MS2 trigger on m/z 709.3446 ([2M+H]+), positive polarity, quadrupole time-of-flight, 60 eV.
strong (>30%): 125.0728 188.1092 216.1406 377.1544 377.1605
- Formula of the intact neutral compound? C19H22N4O3
- Annotated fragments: 125.0728 C6H9N2O+
- Structural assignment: COc1ncccc1NC(=O)NC(CN1CCCC1=O)c1ccccc1
- Which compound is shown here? 3-(2-methoxypyridin-3-yl)-1-[2-(2-oxopyrrolidin-1-yl)-1-phenylethyl]urea
